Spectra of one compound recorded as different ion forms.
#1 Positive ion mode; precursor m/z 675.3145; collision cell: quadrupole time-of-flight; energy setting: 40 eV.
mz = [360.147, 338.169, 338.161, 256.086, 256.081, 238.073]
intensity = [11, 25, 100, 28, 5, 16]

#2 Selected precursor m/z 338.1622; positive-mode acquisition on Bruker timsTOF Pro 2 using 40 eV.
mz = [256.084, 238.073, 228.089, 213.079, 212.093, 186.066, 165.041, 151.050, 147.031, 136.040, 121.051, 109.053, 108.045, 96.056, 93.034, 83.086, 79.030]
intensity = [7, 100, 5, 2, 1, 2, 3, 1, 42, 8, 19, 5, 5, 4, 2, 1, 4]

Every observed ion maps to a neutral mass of 337.1536 from 675.3145 as [2M+H]+; 337.1549 from 338.1622 as [M+H]+.
Q: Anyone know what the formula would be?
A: C18H19N5O2
Q: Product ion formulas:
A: from the [M+H]+ precursor, 256.084 C12H10N5O2+; 238.073 C12H8N5O+; 147.031 C6H3N4O+; 136.040 C7H6NO2+; 121.051 C5H5N4+
Q: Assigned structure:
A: O=C(Nc1ccc(OC2CCCCC2)cc1)c1nc2ncccn2n1
